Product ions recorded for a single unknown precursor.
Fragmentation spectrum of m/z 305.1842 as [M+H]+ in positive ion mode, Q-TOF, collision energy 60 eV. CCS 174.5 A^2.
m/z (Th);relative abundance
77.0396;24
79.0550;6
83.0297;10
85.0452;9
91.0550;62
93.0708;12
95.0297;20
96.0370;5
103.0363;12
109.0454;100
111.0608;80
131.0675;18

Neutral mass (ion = [M+H]+): 305.1842 - 1.0073 = 304.1769 Da.
formula_candidates=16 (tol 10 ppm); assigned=C15H23F3N2O; error=+2.2 ppm; rdbe=4
With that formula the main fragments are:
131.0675 C7H9F2+, loss of C8H15FN2O
111.0608 C7H8F+, loss of C8H16F2N2O
103.0363 C5H5F2+, loss of C10H19FN2O
96.0370 C6H5F+, loss of C9H19F2N2O
95.0297 C6H4F+, loss of C9H20F2N2O
In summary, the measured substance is NC1CC2CC(C(=O)NCC3(C(F)(F)F)CCCC3)CC12, of composition C15H23F3N2O.
